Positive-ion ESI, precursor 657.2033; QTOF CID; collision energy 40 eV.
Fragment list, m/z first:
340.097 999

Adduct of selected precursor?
[2M+Na]+
What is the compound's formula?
C17H16FNO4
Number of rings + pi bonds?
10
